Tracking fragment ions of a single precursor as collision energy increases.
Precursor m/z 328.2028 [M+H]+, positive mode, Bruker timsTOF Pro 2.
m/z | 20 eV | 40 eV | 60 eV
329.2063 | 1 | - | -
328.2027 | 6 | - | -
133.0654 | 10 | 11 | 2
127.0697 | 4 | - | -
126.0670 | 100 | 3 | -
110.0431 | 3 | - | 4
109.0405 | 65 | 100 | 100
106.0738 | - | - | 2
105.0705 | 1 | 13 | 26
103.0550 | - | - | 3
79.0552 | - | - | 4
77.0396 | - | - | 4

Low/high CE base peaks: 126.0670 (C5H8N3O+) / 109.0405 (C5H5N2O+).
Top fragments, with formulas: 133.0654 C9H9O+; 126.0670 C5H8N3O+; 109.0405 C5H5N2O+; 105.0705 C8H9+. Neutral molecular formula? C19H25N3O2. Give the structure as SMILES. CCC(CC)n1nc(C)cc1C(=O)NC1COc2ccc(C)cc21.
